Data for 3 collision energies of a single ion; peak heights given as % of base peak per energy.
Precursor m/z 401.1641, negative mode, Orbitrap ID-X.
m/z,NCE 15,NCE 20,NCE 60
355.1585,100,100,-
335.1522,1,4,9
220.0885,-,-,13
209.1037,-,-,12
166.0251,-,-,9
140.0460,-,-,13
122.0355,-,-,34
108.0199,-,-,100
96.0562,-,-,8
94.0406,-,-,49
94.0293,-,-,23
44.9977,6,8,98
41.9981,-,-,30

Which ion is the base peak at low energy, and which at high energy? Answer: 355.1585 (C16H21F2N4O3-) and 108.0199 (C4H2N3O-), respectively.
ADDUCT: [M+HCOO]-
FORMULA: C16H22F2N4O3
NAME: 4,4-difluoro-N-{1-[2-(morpholin-4-yl)-2-oxoethyl]-1H-pyrazol-3-yl}cyclohexane-1-carboxamide
SMILES: n1c(NC(=O)C2CCC(F)(F)CC2)ccn1CC(=O)N1CCOCC1
